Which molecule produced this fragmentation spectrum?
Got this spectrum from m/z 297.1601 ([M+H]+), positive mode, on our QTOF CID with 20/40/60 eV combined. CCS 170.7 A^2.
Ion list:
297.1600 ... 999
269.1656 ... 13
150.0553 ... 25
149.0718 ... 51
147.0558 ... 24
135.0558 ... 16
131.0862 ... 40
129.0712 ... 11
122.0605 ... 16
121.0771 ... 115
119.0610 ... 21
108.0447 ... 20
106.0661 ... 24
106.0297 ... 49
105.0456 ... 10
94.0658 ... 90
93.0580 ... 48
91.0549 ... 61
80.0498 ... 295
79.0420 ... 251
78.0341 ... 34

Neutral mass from [M+H]+: 297.1601 - 1.0073 = 296.1528 Da.
Of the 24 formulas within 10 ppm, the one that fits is C18H20N2O2 (+1.2 ppm, RDBE 10).
The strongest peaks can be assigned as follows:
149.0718 C8H9N2O+, loss of C10H12O
121.0771 C7H9N2+, loss of C11H12O2
106.0297 C6H4NO+, loss of C12H17NO
94.0658 C6H8N+, loss of C12H13NO2
91.0549 C7H7+, loss of C11H14N2O2; benzyl/tropylium
80.0498 C5H6N+, loss of C13H15NO2
79.0420 C5H5N+, loss of C13H16NO2
Each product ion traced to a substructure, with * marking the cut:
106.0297 *C(=O)c1ccncc1
91.0549 *Cc1ccccc1
80.0498 *c1ccncc1
79.0420 *c1ccncc1
Final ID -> O=C(c1ccncc1)N1CCOC(CCc2ccccc2)C1 | C18H20N2O2
